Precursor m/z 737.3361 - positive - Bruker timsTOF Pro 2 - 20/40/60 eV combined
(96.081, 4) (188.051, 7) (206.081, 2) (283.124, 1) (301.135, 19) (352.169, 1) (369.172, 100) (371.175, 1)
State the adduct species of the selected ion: [2M+H]+. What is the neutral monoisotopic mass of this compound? 368.1649. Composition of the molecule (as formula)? C20H21FN4O2. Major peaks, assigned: 369.172 C20H22FN4O2+; 301.135 C17H18FN2O2+; 188.051 C11H7FNO+. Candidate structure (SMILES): O=C(NC1CC(Cn2ccnc2)CC1O)c1c[nH]cc1-c1ccc(F)cc1.
